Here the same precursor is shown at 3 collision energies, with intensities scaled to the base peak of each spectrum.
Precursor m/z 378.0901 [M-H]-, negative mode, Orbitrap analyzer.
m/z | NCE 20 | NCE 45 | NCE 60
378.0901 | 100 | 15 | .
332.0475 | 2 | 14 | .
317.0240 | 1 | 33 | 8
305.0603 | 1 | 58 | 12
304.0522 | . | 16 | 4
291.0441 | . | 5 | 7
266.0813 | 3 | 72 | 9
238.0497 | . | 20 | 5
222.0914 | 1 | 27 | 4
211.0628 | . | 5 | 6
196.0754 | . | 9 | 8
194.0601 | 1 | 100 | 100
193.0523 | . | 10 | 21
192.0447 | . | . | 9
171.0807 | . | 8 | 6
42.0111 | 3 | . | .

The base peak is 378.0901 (C22H17ClNO3-) when the collision energy is low and 194.0601 (C13H8NO-) when it is high.
fragments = 332.0475 C20H11ClNO2-, 304.0522 C19H11ClNO-, 266.0813 C16H12NO3-, 238.0497 C14H8NO3-, 222.0914 C15H12NO-, 194.0601 C13H8NO-, 193.0523 C13H7NO-
formula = C22H18ClNO3
smiles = C12=C(NC(C)=C(C(=O)OCC)C1c1cccc(Cl)c1)c1ccccc1C2=O
